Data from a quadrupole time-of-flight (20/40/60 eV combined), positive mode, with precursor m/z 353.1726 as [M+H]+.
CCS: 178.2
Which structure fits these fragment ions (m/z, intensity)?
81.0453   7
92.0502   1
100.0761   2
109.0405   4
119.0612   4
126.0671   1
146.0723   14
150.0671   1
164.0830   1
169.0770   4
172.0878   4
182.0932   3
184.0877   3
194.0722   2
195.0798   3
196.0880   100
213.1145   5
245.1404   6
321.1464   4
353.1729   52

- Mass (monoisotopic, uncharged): 352.1648
- Ion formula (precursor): C18H21N6O2+
- Fragmentation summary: 196.0880 C12H10N3+, 146.0723 C8H8N3+, 81.0453 C4H5N2+
- formula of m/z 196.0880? C12H10N3+
- What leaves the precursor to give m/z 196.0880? C6H11N3O2
- Write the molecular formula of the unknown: C18H20N6O2
- Calc. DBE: 12
- What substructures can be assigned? amide; methoxy; pyridine; pyrrolidine; imidazole; pyrazole
- SMILES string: COC1CC(c2nc(-c3cccnc3)c[nH]2)N(C(=O)Cc2ccn[nH]2)C1
